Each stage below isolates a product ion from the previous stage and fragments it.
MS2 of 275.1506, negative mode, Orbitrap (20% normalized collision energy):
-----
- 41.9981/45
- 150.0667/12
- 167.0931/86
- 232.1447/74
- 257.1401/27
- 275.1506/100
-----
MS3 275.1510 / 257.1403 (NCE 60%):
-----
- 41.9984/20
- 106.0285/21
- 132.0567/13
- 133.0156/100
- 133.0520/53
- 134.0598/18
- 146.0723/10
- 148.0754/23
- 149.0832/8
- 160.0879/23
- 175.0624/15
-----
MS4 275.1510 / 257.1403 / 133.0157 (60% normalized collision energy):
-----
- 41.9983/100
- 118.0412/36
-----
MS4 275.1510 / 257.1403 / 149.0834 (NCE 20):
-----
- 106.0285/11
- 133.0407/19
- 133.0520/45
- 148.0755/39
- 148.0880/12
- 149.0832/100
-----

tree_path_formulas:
C14H19N4O2-, minus H2O gives C14H17N4O-, minus C9H16 gives C5HN4O-
C14H19N4O2-, minus H2O gives C14H17N4O-, minus C7H8O gives C7H9N4-
1. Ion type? [M-H]-
2. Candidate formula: C14H20N4O2
3. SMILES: CC#CCCCC(=O)Nc1c(C(N)=O)n[nH]c1C(C)C
